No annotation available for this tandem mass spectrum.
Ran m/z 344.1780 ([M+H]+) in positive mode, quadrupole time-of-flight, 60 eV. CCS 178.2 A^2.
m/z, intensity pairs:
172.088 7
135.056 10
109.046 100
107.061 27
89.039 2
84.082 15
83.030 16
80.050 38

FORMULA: C19H22FN3O2
SMILES: O=C(c1c[nH]nc1C1CC1)N1CCCC(OCc2ccccc2F)C1
